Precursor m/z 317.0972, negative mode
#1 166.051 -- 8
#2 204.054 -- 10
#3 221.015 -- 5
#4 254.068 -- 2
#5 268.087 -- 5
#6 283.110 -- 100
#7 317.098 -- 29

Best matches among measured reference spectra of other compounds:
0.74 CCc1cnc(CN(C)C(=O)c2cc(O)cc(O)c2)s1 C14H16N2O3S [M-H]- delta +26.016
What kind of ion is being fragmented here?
[M-H]-
Formulas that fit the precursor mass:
C16H18N2O3S (+2.1 ppm), C15H20ClFO4 (+3.3 ppm), C17H19O4P (+7.5 ppm), C11H16F2N6OS (-9.3 ppm), C9H19FN2O9 (-9.4 ppm); 65 CHNOPSFCl formulas within 10 ppm
Suggest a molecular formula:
C16H18N2O3S
Precursor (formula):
C16H17N2O3S-
Exercise: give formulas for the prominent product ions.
166.051 C8H8NO3-
Structural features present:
amide; phenol; benzene ring; thiazole
Structure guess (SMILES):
c12nc(CN(C)C(=O)c3cc(O)cc(O)c3)sc1CCCC2
Which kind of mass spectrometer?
Bruker timsTOF Pro 2
Energy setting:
20 eV
Collision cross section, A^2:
185.5
